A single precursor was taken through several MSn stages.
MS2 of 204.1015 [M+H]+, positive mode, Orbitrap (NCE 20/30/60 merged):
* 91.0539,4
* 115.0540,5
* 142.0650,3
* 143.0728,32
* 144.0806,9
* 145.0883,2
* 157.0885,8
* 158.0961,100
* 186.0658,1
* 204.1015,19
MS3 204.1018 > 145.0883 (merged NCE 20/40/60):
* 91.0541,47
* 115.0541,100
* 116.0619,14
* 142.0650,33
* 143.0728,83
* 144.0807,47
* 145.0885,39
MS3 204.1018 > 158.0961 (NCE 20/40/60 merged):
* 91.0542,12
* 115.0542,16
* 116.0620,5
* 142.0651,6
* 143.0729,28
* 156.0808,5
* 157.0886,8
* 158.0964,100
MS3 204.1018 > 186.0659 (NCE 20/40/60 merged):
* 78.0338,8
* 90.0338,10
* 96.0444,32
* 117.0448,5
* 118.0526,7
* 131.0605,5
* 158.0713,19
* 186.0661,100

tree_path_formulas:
C12H14NO2+ -(C2H3O2)-> C10H11N+
C12H14NO2+ -(CH2O2)-> C11H12N+
{"formula": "C12H13NO2", "smiles": "Cc1ccc2[nH]c(C)c(CC(=O)O)c2c1"}
